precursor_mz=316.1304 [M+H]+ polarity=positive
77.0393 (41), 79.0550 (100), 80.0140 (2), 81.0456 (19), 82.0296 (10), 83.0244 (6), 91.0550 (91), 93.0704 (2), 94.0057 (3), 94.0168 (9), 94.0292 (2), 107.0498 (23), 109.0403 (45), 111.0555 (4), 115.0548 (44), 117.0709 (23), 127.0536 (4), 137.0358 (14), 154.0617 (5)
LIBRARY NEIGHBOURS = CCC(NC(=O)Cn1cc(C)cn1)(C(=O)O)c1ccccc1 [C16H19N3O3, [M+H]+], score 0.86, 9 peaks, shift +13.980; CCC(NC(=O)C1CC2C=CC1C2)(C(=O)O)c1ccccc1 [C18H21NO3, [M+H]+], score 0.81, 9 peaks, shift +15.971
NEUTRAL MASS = 315.1219
FORMULA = C16H17N3O4
FRAGMENTS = 115.0548 C9H7+, 109.0403 C5H5N2O+, 91.0550 C7H7+, 79.0550 C6H7+, 77.0393 C6H5+
SMILES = CCC(NC(=O)c1ccc(OC)nn1)(C(=O)O)c1ccccc1
INSTRUMENT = Bruker timsTOF Pro 2
COLLISION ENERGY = 60 eV
